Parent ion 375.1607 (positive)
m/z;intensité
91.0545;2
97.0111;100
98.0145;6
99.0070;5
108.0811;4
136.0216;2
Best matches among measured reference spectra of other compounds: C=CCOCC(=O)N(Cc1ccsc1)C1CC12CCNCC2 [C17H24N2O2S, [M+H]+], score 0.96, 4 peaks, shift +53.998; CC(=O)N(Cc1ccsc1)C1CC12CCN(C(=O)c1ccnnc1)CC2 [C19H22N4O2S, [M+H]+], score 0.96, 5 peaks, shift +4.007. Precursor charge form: [M+H]+. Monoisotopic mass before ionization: 374.1525. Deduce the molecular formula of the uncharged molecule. C17H22N6O2S. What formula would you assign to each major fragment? 108.0811 C7H10N+, 97.0111 C5H5S+. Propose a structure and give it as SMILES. NC(=O)Cn1cc(C(=O)N(Cc2ccsc2)C2CC23CCNCC3)nn1. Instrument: Bruker timsTOF Pro 2. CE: 60 eV. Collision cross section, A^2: 192.7.
